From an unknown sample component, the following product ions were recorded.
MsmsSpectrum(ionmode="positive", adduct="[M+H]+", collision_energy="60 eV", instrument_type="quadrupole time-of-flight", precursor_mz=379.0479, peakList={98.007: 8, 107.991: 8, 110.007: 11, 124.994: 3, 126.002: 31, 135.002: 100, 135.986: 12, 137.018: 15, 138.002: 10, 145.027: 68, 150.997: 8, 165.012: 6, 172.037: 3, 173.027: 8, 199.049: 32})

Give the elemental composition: C16H9F3N4O2S. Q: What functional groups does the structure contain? benzene ring, thiophene, pyrimidine, trifluoromethyl. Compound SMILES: O=c1c2ccsc2ncn1Cc1nc(-c2ccc(C(F)(F)F)cc2)no1.
